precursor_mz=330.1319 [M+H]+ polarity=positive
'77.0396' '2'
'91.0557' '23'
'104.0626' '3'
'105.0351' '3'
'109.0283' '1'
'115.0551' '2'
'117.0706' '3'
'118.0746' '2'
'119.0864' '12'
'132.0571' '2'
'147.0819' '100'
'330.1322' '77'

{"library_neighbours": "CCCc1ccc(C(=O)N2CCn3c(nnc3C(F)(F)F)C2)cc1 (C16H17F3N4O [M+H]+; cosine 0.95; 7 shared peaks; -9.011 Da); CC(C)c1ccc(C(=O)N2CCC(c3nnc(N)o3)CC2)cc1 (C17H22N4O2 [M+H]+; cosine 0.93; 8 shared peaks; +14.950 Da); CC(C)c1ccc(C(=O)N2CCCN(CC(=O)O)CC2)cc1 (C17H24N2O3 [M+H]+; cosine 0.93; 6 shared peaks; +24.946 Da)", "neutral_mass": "329.1239", "candidate_formulas": "C16H18F3NO3 (+2.3 ppm), C13H20ClN5O3 (-2.6 ppm), C12H25FNO4PS (+6.2 ppm); 50 CHNOPSFCl formulas within 10 ppm", "formula": "C16H18F3NO3", "precursor_ion": "C16H19F3NO3+", "groups": "carboxylic acid; amide; benzene ring; pyrrolidine; trifluoromethyl", "smiles": "c1(C(C)C)ccc(C(=O)N2CCC(C(=O)O)(C(F)(F)F)C2)cc1", "instrument": "Bruker timsTOF Pro 2", "collision_energy": "20/40/60 eV combined", "ccs": "174.6"}
